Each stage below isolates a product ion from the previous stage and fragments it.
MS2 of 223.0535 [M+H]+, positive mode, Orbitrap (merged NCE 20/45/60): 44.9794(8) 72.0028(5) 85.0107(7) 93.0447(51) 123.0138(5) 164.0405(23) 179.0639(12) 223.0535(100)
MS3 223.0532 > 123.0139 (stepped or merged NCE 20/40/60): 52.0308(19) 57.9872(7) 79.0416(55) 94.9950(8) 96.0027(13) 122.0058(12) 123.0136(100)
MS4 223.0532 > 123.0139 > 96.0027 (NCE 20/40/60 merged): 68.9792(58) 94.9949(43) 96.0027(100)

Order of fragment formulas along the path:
C10H11N2O2S+ -(C4H6NO2)-> C6H5NS+ -(CHN)-> C5H4S+
{"formula": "C10H10N2O2S", "smiles": "C(=O)(O)c1sc(-n2cccc2)nc1CC"}
